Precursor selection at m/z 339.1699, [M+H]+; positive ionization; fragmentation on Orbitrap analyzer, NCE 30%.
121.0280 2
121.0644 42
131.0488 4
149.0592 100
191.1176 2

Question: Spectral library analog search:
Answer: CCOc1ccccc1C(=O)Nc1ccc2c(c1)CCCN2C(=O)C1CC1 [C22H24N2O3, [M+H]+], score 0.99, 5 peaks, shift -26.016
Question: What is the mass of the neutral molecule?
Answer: 338.1630
Question: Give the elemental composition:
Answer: C20H22N2O3
Question: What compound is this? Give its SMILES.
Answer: CCOc1ccccc1C(=O)Nc1ccc(C)c(N2CCCC2=O)c1
